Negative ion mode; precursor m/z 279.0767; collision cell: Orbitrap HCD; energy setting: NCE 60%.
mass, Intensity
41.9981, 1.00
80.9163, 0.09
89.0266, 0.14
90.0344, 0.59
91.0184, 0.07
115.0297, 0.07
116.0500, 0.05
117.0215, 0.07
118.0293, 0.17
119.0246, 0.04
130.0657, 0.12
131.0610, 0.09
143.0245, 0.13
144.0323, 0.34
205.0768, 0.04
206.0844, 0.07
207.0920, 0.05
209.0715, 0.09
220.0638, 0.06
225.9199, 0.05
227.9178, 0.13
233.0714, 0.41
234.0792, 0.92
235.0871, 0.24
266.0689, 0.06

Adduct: [M-H]-
Formula: C16H12N2O3
Precursor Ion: C16H11N2O3-
Rdbe: 12
Smiles: Cc1ccc(-c2noc(-c3ccc(C(=O)O)cc3)n2)cc1
